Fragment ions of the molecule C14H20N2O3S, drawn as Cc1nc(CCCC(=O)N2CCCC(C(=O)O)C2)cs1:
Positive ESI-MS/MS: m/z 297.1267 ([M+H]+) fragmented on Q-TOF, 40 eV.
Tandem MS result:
{84.081,5 (C5H10N+); 99.027,3; 112.022,18 (C5H6NS+); 112.076,5 (C6H10NO+); 130.087,4 (C6H12NO2+); 140.054,100 (C7H10NS+); 142.049,6 (C6H8NO3+); 168.048,45 (C8H10NOS+); 170.044,2}
Collision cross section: 165.1
